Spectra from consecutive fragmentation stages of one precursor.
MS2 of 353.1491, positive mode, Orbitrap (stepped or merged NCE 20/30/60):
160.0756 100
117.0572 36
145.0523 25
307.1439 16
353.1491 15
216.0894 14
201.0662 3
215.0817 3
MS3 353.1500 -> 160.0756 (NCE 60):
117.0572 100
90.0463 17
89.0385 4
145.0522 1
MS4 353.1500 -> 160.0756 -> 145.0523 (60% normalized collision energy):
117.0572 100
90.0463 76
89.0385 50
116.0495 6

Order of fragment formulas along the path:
C20H21N2O4+ -(C10H11NO3)-> C10H10NO+ -(CH3)-> C9H7NO+
- Ion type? [M+H]+
- Elemental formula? C20H20N2O4
- Predicted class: Amino acids, peptides, and analogues
- SMILES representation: COc1ccc2c(ccn2CC(=O)NC(Cc2ccccc2)C(=O)O)c1
